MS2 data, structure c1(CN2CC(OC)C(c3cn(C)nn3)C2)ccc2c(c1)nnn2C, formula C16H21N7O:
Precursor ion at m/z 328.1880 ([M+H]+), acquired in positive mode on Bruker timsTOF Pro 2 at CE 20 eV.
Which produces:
large (above 30% of base peak): 328.189 / 146.072 / 118.066
medium (5-30%): 181.109
small (below 5%): 148.088 / 126.092
CCS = 182.3
